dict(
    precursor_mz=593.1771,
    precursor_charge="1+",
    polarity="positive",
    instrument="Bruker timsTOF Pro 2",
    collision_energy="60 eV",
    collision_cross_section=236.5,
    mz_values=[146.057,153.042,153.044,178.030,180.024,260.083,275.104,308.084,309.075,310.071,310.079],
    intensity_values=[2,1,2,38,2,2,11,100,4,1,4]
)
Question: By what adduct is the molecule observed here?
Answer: [2M+Na]+
Question: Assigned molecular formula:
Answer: C15H15N3OS
Question: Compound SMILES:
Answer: O=C1C(Sc2nncc3ccccc23)CCN1C1CC1
